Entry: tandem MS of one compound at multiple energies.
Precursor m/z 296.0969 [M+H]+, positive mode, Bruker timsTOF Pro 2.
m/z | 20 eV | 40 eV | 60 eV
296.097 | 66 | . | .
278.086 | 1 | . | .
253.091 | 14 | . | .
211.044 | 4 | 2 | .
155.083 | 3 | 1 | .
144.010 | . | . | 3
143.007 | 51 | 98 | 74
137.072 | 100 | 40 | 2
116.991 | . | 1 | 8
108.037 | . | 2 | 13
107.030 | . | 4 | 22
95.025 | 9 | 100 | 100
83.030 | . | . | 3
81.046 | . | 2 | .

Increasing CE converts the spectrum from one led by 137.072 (C7H9N2O+) to one led by 95.025 (C4H3N2O+).
{"fragments": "143.007 C7H5ClF+; 137.072 C7H9N2O+; 108.037 C7H5F+; 107.030 C7H4F+; 95.025 C4H3N2O+", "formula": "C14H15ClFN3O", "smiles": "Fc1cc(Cl)ccc1CNC(=O)c1cn(C(C)C)cn1"}
